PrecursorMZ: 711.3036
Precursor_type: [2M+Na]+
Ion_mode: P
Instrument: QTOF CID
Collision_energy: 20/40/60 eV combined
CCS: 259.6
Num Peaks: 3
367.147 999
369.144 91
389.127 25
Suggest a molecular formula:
C16H25FN2O3S
